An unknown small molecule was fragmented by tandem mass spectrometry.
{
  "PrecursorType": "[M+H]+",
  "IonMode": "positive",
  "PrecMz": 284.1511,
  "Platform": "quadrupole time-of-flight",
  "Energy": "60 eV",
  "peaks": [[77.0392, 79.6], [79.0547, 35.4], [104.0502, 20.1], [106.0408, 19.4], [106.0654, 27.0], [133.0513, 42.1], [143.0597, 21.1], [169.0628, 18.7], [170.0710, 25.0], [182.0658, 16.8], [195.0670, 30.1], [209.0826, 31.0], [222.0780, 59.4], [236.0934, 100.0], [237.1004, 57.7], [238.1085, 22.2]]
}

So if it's [M+H]+, the molecule itself is 284.1511 - 1.0073 = 283.1438 Da.
Of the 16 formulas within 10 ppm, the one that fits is C15H17N5O (+1.8 ppm, RDBE 10).
So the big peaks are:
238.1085 C13H12N5+, loss of ethanol (C2H6O)
236.0934 C13H10N5+, loss of C2H8O
222.0780 C12H8N5+, loss of C3H10O
209.0826 C12H9N4+, loss of C3H9NO
195.0670 C11H7N4+, loss of C4H11NO
133.0513 C6H5N4+, loss of C9H13NO
106.0654 C7H8N+, loss of C8H10N4O
79.0547 C6H7+, loss of C9H11N5O
77.0392 C6H5+, loss of C9H13N5O; phenyl
Each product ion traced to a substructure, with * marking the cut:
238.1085 *Cc1cccc(Nc2ncnc3c2ncn3C)c1
236.0934 *Cc1cccc(Nc2ncnc3c2ncn3C)c1
222.0780 *c1cccc(Nc2ncnc3c2ncn3C)c1
133.0513 *c1ncnc2c1ncn2C
Confirmed: CCOCc1cccc(Nc2ncnc3c2ncn3C)c1 (C15H17N5O).
